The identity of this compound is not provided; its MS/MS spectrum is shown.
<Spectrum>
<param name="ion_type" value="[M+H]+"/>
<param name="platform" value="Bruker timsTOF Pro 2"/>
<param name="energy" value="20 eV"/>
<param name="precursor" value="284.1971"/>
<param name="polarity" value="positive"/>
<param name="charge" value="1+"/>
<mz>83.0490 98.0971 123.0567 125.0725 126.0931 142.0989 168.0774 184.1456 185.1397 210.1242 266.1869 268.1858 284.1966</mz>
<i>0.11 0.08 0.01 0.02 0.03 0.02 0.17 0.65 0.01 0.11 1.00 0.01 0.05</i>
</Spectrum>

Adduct [M+H]+ -> M = 284.1971 - 1.0073 = 283.1898 Da
Q: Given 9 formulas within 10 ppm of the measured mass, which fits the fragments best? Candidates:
C14H25N3O3 +0.8 ppm, 99%
C9H26ClN7O +3.8 ppm, 58%
C8H26N7O2P +4.5 ppm, 84%
C12H24F3N3O +9.5 ppm, 61%
In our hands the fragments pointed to C14H25N3O3: +0.8 ppm, RDBE 4.
Major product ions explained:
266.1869 C14H24N3O2+, loss of water (H2O)
210.1242 C10H16N3O2+, loss of C4H10O
184.1456 C9H18N3O+, loss of C5H8O2
168.0774 C7H10N3O2+, loss of C7H16O
98.0971 C6H12N+, loss of C8H14N2O3
83.0490 C5H7O+, loss of C9H19N3O2
Fragment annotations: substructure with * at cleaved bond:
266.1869 *C(C)(C)CC(=O)N1CCC2C(C1)NC(=O)N2C(C)C
210.1242 *C(=O)N1CCC2C(C1)NC(=O)N2C(C)C
184.1456 *N1CCC2C(C1)NC(=O)N2C(C)C
168.0774 *C(=O)N1CCC2C(C1)NC(=O)N2*
Which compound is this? (3aR,7aS)-5-(3-hydroxy-3-methylbutanoyl)-1-(propan-2-yl)-octahydro-1H-imidazo[4,5-c]pyridin-2-one, C14H25N3O3, SMILES CC(C)N1C(=O)NC2CN(C(=O)CC(C)(C)O)CCC21.
